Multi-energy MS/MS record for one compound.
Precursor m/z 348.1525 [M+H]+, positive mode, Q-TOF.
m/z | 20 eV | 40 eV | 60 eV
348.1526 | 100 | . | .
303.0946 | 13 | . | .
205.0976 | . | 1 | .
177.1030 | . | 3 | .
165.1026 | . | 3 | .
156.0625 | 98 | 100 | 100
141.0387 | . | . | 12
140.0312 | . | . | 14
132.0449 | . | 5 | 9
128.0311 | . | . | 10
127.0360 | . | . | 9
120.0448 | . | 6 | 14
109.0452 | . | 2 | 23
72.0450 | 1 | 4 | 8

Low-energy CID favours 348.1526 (C18H20F2N3O2+), whereas high-energy CID favours 156.0625 (C8H8F2N+).
Top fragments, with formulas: 303.0946 C16H13F2N2O2+; 156.0625 C8H8F2N+; 141.0387 C7H5F2N+; 140.0312 C7H4F2N+; 120.0448 C7H6NO+; 109.0452 C7H6F+. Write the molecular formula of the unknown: C18H19F2N3O2. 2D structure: C(=O)(c1ccc(NC(=O)CN(C)c2c(F)cccc2F)cc1)N(C)C. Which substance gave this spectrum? 4-{2-[(2,6-difluorophenyl)(methyl)amino]acetamido}-N,N-dimethylbenzamide.
